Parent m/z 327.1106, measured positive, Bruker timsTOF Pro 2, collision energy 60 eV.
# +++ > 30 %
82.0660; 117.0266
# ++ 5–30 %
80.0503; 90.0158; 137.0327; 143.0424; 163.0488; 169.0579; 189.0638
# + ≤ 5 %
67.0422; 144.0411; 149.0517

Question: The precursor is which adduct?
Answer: [M+H]+
Question: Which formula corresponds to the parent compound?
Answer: C11H17F3N4O2S
Question: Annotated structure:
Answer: CN(C)S(=O)(=O)N1CCC(c2nc(C(F)(F)F)c[nH]2)CC1
